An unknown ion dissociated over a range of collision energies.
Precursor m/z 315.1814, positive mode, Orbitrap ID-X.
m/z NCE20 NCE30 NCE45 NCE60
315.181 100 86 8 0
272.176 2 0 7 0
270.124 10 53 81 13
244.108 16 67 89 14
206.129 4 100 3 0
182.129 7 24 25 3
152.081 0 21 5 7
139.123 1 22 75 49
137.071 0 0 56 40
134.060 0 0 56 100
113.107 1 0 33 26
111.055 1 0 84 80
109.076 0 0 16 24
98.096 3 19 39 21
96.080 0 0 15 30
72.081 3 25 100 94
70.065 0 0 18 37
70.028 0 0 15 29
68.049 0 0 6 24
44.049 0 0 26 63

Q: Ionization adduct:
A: [M+H]+
Q: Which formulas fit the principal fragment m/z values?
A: 270.124 C15H16N3O2+; 244.108 C13H14N3O2+; 152.081 C7H10N3O+; 113.107 C6H13N2+; 98.096 C6H12N+; 96.080 C6H10N+; 72.081 C4H10N+; 70.065 C4H8N+
Q: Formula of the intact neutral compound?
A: C17H22N4O2
Q: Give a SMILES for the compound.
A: CCN1CCN(c2cc(=O)n(-c3cccc(C)c3)c(=O)[nH]2)CC1
